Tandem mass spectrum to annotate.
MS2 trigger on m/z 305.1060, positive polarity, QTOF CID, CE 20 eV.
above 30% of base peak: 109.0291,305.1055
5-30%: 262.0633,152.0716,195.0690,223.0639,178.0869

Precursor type [M+H]+; M(neutral) = 305.1060 - 1.0073 = 304.0987 Da.
Accurate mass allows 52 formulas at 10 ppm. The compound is C16H17ClN2O2 (+2.9 ppm, 9 rings plus double bonds).
What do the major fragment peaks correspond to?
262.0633 C14H13ClNO2+, loss of C2H5N
223.0639 C11H12ClN2O+, loss of C5H6O
195.0690 C10H12ClN2+, loss of C6H6O2
178.0869 C10H12NO2+, loss of C6H6ClN
152.0716 C8H10NO2+, loss of C8H8ClN
109.0291 C6H5O2+, loss of C10H13ClN2
Give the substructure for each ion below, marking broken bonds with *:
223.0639 *C(=O)N1CCN(c2cccc(Cl)c2)CC1
195.0690 *N1CCN(c2cccc(Cl)c2)CC1
178.0869 *CCN(CC*)C(=O)c1occc1C
109.0291 *C(=O)c1occc1C
The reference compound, Cc1ccoc1C(=O)N1CCN(c2cccc(Cl)c2)CC1, has the formula C16H17ClN2O2.
Alternative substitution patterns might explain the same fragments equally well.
